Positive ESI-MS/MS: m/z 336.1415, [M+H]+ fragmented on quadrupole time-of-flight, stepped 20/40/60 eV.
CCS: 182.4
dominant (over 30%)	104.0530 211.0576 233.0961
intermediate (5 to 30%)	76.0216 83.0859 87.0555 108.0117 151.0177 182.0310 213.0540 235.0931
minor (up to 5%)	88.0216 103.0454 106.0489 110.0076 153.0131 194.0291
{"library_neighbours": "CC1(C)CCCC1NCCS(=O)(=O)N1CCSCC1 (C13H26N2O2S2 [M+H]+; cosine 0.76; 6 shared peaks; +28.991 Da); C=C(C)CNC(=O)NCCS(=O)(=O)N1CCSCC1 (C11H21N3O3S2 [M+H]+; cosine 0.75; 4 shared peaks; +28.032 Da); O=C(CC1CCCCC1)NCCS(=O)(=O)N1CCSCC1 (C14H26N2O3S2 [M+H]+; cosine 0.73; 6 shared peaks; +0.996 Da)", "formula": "C13H25N3O3S2", "smiles": "O=C(NCCS(=O)(=O)N1CCSCC1)NC1CCCCC1"}
